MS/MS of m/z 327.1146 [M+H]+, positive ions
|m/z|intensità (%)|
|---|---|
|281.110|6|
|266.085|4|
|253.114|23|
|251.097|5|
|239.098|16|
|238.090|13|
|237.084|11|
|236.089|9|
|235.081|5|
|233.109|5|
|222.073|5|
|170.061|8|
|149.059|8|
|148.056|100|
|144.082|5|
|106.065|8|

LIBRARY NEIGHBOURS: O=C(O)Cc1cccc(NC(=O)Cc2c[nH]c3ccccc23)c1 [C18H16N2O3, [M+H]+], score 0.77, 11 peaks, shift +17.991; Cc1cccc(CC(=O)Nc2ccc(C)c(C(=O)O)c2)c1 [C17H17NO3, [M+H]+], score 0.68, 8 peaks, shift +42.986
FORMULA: C18H15FN2O3
FRAGMENTS: 253.114 C16H14FN2+; 239.098 C15H12FN2+; 148.056 C9H7FN+
GROUPS: carboxylic acid, amide, benzene ring, indole, aryl fluoride
SMILES: C(=O)(O)Cc1cccc(NC(=O)Cc2c[nH]c3ccc(F)cc23)c1
INSTRUMENT: Bruker timsTOF Pro 2
COLLISION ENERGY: 40 eV
CCS: 176.2
